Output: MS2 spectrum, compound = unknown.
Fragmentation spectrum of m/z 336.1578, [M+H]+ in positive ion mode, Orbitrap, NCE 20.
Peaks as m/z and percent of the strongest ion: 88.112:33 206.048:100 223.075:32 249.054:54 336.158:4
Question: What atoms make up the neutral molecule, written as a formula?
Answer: C16H22ClN5O
Question: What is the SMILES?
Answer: N(CC(C)(C)C)C(=O)NCc1ccc(C)nc1-n1cc(Cl)cn1
